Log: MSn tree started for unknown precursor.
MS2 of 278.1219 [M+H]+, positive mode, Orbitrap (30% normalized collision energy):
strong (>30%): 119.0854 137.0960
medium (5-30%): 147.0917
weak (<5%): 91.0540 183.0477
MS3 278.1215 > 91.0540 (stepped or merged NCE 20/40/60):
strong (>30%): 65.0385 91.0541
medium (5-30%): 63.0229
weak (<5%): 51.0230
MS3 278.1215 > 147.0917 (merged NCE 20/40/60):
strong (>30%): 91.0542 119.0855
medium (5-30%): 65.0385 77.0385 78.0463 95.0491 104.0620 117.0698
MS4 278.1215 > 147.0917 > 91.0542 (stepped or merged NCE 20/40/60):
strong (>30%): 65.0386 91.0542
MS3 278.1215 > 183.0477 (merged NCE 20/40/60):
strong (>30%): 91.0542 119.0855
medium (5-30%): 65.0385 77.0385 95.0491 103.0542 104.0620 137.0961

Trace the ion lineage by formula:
C15H20NO2S+ -(C6H9N)-> C9H11O2S+
formula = C15H19NO2S
smiles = n1(S(=O)(=O)c2c(C)cc(C)cc2C)cc(C)cc1C
